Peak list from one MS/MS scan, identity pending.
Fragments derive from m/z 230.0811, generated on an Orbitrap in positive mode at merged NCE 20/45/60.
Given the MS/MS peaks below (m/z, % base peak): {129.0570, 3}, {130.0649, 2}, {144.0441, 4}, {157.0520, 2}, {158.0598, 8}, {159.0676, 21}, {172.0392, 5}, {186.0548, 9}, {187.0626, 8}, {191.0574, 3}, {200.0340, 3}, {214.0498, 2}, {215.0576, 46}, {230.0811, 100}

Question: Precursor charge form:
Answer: [M+H]+
Question: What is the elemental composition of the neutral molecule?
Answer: C13H11NO3
Question: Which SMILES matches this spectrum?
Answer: c1(OC)ccc2c(OC)c3ccoc3nc2c1
Question: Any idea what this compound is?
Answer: Evolitrine
